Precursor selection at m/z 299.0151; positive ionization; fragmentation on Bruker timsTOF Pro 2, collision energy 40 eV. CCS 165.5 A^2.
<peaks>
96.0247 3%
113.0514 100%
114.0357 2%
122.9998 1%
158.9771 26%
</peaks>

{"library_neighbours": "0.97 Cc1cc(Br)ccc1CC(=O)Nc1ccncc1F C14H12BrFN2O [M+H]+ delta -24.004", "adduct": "[M+H]+", "candidate_formulas": "C13H9Cl2FN2O (+0.8 ppm), C10H6N2O9 (+1.7 ppm), C10H5F2N4O3P (+3.7 ppm), C13H11ClO4S (+3.9 ppm), C7H11Cl2F3N2O3 (-6.9 ppm); 75 CHNOPSFCl formulas within 10 ppm", "formula": "C13H9Cl2FN2O", "fragments": "113.0514 C5H6FN2+", "smiles": "O=C(Cc1cc(Cl)ccc1Cl)Nc1ccncc1F"}
